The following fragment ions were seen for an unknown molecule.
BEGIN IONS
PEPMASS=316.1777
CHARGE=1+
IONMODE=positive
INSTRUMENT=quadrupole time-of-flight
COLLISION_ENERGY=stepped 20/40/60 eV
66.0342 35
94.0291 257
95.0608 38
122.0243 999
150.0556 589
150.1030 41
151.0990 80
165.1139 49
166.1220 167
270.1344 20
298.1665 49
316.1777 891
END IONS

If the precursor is [M+H]+, then M = 316.1777 - 1.0073 = 315.1704 Da.
Exam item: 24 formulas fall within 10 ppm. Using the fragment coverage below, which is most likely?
C13H22FN5O3 -0.8 ppm, 100%
C14H26N3O3P -2.4 ppm, 100%
C16H21N5O2 +2.9 ppm, 100%
C13H25N5O2S -7.8 ppm, 99%
Product-ion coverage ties C16H21N5O2 with C13H22FN5O3; formula assigned as C16H21N5O2 (+2.9 ppm, RDBE 9).
Fragment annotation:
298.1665 C16H20N5O+, loss of water (H2O)
165.1139 C8H13N4+, loss of C8H9NO2
151.0990 C7H11N4+, loss of C9H11NO2
150.1030 C8H12N3+, loss of C8H10N2O2
150.0556 C8H8NO2+, loss of C8H14N4
122.0243 C6H4NO2+, loss of C10H18N4
94.0291 C5H4NO+, loss of C11H18N4O
Bond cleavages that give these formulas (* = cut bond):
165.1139 *NCc1cc(C)nc(N(C)C)n1
150.1030 *Cc1cc(C)nc(N(C)C)n1
150.0556 *C(=O)c1ccc(OCC)nc1
122.0243 *Oc1ccc(C(*)=O)cn1
We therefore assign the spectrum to CCOc1ccc(C(=O)NCc2cc(C)nc(N(C)C)n2)cn1, a compound of formula C16H21N5O2.
